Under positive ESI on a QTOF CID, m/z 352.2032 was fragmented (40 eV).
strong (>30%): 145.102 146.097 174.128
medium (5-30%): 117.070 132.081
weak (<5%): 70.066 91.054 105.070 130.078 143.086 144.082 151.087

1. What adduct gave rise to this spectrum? [M+H]+
2. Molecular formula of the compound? C21H25N3O2
3. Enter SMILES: C(C)(=O)Nc1cccc(NC(=O)CN2Cc3ccccc3CC2CC)c1
